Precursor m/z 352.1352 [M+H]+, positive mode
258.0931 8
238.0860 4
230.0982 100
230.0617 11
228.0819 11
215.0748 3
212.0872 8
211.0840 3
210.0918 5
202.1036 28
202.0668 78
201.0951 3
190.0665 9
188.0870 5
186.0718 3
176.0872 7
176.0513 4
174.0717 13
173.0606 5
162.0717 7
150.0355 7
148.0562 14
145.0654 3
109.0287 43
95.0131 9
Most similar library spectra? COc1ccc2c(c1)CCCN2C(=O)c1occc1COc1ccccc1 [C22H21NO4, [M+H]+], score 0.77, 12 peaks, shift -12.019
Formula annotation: C21H18FNO3
Annotate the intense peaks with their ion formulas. 230.0982 C14H13FNO+, 202.0668 C12H9FNO+, 109.0287 C6H5O2+
Putative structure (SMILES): O=C(c1occc1COc1ccccc1)N1CCCc2ccc(F)cc21
MS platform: Bruker timsTOF Pro 2
Energy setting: 40 eV
Collision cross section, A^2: 182.1
